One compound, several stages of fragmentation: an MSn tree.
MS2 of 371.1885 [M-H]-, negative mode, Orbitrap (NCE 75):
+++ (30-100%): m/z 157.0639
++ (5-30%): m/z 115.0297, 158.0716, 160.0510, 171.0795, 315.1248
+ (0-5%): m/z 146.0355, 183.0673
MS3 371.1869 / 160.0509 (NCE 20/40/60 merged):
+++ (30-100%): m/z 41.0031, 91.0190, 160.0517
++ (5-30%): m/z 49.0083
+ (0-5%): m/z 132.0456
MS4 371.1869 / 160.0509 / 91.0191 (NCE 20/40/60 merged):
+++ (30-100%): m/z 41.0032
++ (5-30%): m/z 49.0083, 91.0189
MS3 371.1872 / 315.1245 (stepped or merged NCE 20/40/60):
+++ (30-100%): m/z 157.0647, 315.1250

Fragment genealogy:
C23H23N4O-, minus C4H8 gives C19H15N4O-
FORMULA: C23H24N4O
SMILES: Cc1nc(-c2ccc(C(=O)N3C4CCC3CC(c3ccccc3)C4)cc2)n[nH]1
